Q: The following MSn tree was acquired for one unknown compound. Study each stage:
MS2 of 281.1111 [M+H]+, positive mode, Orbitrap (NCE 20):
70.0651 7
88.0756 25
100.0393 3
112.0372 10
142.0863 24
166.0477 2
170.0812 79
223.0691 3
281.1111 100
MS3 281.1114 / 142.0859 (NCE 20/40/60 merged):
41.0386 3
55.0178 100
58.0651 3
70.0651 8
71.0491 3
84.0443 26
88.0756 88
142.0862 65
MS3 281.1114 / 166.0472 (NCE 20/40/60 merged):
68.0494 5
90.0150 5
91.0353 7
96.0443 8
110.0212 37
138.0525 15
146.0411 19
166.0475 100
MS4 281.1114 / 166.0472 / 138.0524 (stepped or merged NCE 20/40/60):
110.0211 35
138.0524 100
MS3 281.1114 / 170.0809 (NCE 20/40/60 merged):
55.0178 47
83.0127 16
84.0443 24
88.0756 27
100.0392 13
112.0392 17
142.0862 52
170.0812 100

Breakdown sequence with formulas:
C11H16F3N2O3+, minus C4H4F3NO gives C7H12NO2+
C11H16F3N2O3+, minus C5H9NO2 gives C6H7F3NO+, minus CO gives C5H7F3N+
C11H16F3N2O3+, minus C3H4F3N gives C8H12NO3+
Formula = C11H15F3N2O3
Smiles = O=C1CC(C(=O)N2CC(CO)C2)CN1CC(F)(F)F
